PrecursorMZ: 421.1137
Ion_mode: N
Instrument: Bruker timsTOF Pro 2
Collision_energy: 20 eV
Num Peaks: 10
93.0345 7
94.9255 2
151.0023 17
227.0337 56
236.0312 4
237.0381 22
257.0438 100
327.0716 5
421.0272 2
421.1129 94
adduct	[M-H]-
neutral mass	422.1213
candidate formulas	C22H19FN4O2S (-0.7 ppm), C12H26N2O12S (+0.8 ppm), C17H14N10O4 (+2.4 ppm); 232 CHNOPSFCl formulas within 10 ppm
formula	C22H19FN4O2S
fragments	257.0438 C15H10FOS-, 237.0381 C15H9OS-, 227.0337 C14H8FS-
groups	amide, benzene ring, thiophene, aryl fluoride
smiles	c1cccc(OCc2c(C(=O)NCc3nnc4n3CCC4)sc3cccc(F)c23)c1
